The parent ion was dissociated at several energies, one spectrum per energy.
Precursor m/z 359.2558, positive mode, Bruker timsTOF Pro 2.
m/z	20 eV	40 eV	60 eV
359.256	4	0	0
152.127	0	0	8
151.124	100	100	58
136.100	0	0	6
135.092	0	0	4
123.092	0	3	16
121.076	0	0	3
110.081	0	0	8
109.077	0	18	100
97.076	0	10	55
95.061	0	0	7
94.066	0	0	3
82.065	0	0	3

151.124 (C9H15N2+) rules the low-energy spectrum, and 109.077 (C6H9N2+) rules the high-energy one.
Adduct: [M+H]+
Formula: C19H30N6O
Smiles: CN1C(=O)CC(CNCc2cn(C)nc2C(C)(C)C)C1c1nccn1C
